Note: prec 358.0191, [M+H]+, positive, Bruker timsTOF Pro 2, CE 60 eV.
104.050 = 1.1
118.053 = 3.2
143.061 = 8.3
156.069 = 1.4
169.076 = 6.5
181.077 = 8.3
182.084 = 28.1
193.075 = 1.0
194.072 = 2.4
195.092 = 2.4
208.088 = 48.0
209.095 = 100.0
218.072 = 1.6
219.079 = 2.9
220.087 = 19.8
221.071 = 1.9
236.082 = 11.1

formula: C16H12BrN3O2
fragments: 236.082 C14H10N3O+; 220.087 C14H10N3+; 208.088 C13H10N3+; 118.053 C7H6N2+
smiles: CC(=O)Nc1cc(Br)ccc1-c1nc2ccccc2nc1O
